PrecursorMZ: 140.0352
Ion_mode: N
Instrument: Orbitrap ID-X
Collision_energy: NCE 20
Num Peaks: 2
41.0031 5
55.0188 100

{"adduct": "[M-H]-", "formula": "C6H7NO3", "smiles": "Cc1noc(C(=O)O)c1C"}
